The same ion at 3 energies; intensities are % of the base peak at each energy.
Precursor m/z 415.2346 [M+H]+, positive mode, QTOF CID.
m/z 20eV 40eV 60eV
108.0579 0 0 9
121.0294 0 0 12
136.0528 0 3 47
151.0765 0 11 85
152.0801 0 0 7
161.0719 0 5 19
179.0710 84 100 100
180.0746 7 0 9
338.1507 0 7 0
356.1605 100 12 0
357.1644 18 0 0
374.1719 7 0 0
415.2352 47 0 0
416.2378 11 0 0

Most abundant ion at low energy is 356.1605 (C19H22N3O4+); at high energy it is 179.0710 (C10H11O3+).
fragments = 356.1605 C19H22N3O4+, 179.0710 C10H11O3+, 161.0719 C9H9N2O+, 151.0765 C9H11O2+
formula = C22H30N4O4
smiles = COc1cc(C)c(C(=O)NCC2CCn3ncc(C(=O)NC(C)C)c3C2)cc1OC
